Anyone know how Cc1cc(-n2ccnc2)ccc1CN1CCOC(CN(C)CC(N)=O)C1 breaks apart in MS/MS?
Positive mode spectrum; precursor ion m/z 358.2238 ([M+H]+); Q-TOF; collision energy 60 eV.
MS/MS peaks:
ion 103.054: 11 "C8H7+"
ion 115.055: 21 "C9H7+"
ion 117.070: 46 "C9H9+"
ion 130.065: 12 "C9H8N+"
ion 144.081: 65 "C10H10N+"
ion 156.069: 44 "C10H8N2+"
ion 171.092: 100 "C11H11N2+"
ion 172.099: 71 "C11H12N2+"
Ion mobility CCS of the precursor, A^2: 183.3
